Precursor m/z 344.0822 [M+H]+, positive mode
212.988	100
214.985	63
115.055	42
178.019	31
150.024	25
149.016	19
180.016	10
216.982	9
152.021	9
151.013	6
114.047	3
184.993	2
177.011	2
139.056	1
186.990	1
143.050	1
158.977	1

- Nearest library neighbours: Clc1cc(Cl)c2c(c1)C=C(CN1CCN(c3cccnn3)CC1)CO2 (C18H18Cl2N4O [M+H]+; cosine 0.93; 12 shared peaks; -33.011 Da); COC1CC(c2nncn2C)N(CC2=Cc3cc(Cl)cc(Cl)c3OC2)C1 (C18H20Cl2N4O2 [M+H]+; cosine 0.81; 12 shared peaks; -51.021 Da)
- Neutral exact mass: 343.0742
- Based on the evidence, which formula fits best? C16H19Cl2NO3
- Give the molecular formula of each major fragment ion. 212.988 C10H7Cl2O+; 150.024 C9H7Cl+; 149.016 C9H6Cl+
- Anyone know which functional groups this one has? alcohol, secondary amine, benzene ring, aryl chloride
- What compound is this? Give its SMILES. OC1(CNCC2=Cc3cc(Cl)cc(Cl)c3OC2)CCOCC1
- Instrument: Bruker timsTOF Pro 2
- Energy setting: stepped 20/40/60 eV
- Collision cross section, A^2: 186.6
